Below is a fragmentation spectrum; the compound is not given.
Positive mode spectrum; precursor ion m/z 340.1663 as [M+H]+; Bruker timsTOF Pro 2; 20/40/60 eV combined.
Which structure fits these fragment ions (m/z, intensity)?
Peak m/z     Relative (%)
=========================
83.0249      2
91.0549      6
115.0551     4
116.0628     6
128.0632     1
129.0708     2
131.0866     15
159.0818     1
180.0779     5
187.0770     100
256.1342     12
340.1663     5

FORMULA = C19H21N3O3
SMILES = Cc1noc(C2CCCN2C(=O)c2oc3c(C)ccc(C)c3c2C)n1
